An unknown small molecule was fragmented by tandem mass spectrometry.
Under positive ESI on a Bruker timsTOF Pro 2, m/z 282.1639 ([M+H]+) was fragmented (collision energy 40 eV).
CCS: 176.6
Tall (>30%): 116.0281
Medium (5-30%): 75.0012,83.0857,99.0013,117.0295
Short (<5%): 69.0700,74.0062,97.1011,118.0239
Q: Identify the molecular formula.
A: C14H23N3OS
Q: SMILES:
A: CCCCC1CCC(C(=O)Nc2nnc(C)s2)CC1
